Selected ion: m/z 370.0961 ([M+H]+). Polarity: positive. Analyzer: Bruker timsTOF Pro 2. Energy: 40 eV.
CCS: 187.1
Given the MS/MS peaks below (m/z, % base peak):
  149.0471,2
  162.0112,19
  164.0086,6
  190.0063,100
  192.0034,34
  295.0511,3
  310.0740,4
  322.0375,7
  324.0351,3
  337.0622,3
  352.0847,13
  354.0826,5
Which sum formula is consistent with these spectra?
C19H16ClN3O3
Which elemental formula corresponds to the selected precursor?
C19H17ClN3O3+
Peak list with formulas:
352.0847 C19H15ClN3O2+; 190.0063 C10H5ClNO+; 162.0112 C9H5ClN+
Structure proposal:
COc1ccc(NC(=O)c2cc(Cl)cc3cccnc23)cc1NC(C)=O
Name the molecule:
6-chloro-N-(3-acetamido-4-methoxyphenyl)quinoline-8-carboxamide
